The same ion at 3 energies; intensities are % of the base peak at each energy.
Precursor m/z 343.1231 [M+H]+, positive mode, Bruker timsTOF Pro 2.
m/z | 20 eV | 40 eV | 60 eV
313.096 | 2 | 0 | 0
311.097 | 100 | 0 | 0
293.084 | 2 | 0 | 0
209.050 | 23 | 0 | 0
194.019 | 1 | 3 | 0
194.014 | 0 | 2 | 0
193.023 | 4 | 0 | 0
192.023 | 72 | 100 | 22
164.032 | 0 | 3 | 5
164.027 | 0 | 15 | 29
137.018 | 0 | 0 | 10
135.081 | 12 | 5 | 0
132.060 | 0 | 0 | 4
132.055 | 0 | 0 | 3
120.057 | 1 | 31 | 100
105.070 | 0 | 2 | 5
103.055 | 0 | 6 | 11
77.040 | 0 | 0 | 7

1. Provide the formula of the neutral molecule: C17H18N4O2S
2. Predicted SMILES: COC(CNC(=O)c1csc(-c2cnn(C)c2)n1)c1ccccc1
3. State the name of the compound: N-(2-methoxy-2-phenylethyl)-2-(1-methyl-1H-pyrazol-4-yl)-1,3-thiazole-4-carboxamide
